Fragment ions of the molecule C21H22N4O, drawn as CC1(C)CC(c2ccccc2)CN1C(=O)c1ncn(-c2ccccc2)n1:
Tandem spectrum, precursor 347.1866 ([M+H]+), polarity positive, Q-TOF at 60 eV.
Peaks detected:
# Ion m/z	RelativeIntensity
77.0387	0.09
90.0341	0.03
91.0546	0.26
92.0520	0.06
103.0548	0.02
105.0701	0.02
115.0550	0.23
129.0701	0.06
130.0776	0.02
131.0859	0.04
144.0564	0.04
145.0401	0.02
172.0512	1.00
190.0617	0.04
